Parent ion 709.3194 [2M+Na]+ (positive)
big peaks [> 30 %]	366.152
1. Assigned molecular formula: C17H21N5O3
2. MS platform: Bruker timsTOF Pro 2
3. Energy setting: stepped 20/40/60 eV
